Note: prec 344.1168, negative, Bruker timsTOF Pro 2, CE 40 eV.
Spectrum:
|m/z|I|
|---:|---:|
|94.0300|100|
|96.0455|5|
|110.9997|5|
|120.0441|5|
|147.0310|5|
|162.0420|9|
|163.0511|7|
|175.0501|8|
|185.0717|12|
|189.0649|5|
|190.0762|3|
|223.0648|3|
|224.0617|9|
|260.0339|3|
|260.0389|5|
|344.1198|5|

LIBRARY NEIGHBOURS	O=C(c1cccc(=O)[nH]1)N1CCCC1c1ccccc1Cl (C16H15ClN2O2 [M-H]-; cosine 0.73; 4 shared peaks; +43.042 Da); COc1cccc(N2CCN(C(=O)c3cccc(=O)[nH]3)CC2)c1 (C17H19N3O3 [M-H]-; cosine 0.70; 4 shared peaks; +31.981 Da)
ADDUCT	[M-H]-
FORMULA	C18H20ClN3O2
FRAGMENTS	189.0649 C10H9N2O2-; 185.0717 C11H9N2O-; 175.0501 C9H7N2O2-; 163.0511 C8H7N2O2-; 120.0441 C7H6NO-; 110.9997 C6H4Cl-; 96.0455 C5H6NO-; 94.0300 C5H4NO-
SMILES	O=C(c1cccc(=O)[nH]1)N1CCCN(Cc2ccc(Cl)cc2)CC1
